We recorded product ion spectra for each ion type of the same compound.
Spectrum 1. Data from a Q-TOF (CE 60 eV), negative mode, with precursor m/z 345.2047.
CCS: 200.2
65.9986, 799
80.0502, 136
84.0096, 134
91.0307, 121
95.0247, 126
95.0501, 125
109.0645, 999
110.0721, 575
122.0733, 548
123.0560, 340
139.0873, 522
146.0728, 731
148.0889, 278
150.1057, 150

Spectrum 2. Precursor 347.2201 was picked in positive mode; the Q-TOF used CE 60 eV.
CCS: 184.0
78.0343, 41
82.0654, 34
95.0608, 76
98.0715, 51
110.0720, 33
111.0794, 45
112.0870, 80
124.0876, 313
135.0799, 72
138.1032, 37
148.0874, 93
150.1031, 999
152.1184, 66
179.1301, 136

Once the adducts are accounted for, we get 346.2120 from 345.2047 as [M-H]-, 346.2128 from 347.2201 as [M+H]+.
Formula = C17H26N6O2
Fragments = from the [M-H]- precursor, 146.0728 C8H8N3-, 122.0733 C6H8N3-, 110.0721 C5H8N3-, 109.0645 C7H9O-, 65.9986 C3NO-
Smiles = CCc1nc2n(n1)CC(NCC(=O)Nc1cc(C(C)(C)C)no1)CC2
